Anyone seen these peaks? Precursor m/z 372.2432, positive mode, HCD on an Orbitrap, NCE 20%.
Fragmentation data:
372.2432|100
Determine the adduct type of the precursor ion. [M]+
Molecular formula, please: C25H30N3+
